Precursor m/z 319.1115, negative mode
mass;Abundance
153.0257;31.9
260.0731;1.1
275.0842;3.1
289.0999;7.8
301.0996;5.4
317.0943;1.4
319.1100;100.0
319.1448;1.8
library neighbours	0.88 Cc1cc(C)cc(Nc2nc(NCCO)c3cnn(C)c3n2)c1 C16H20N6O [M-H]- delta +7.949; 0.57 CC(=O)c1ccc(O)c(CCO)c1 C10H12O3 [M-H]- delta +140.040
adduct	[M-H]-
formula	C14H14F2N6O
fragments	301.0996 C14H11F2N6-; 289.0999 C13H11F2N6-; 275.0842 C12H9F2N6-
smiles	Cn1ncc2c(NCCO)nc(Nc3ccc(F)c(F)c3)nc21
instrument	Orbitrap ID-X
collision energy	NCE 20
